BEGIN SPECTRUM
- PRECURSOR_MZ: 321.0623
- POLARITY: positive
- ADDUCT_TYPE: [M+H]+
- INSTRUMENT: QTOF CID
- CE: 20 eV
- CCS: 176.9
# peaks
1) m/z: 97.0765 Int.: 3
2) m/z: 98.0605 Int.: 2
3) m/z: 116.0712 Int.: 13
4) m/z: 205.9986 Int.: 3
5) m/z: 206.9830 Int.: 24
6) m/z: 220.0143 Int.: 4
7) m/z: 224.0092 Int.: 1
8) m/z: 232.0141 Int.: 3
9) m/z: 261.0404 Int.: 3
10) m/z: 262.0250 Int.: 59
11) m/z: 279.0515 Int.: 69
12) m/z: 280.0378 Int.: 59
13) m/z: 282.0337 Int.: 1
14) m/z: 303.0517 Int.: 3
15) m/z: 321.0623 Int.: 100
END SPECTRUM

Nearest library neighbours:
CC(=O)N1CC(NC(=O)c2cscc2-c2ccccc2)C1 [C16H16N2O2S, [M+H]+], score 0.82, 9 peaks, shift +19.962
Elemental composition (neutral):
C13H12ClF3N2O2
Predicted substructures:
amide; benzene ring; trifluoromethyl; aryl chloride
Structure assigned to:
N-(1-acetylazetidin-3-yl)-3-chloro-5-(trifluoromethyl)benzamide
Structure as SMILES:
FC(F)(F)c1cc(Cl)cc(C(=O)NC2CN(C(C)=O)C2)c1
